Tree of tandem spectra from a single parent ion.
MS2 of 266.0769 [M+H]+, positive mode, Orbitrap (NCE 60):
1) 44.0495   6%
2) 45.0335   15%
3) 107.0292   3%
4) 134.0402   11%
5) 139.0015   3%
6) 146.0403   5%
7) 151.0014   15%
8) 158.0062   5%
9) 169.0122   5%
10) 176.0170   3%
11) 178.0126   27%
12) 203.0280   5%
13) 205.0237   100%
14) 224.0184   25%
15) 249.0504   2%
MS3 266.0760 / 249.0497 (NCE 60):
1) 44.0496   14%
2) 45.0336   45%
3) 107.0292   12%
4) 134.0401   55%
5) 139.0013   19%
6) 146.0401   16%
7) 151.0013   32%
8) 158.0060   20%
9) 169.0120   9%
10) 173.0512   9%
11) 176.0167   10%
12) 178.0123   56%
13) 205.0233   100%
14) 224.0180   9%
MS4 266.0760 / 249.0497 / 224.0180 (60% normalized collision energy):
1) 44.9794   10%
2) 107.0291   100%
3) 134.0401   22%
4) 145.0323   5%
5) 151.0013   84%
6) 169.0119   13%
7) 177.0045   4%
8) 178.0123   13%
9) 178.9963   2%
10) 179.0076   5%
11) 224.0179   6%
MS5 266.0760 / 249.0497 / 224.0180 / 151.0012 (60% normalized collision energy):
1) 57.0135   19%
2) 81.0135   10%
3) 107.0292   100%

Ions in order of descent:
C12H13FN3OS+, minus H3N gives C12H10FN2OS+
Chemical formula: C12H12FN3OS. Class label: Thiazoles. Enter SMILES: NCCNC(=O)c1ncsc1-c1cccc(F)c1.
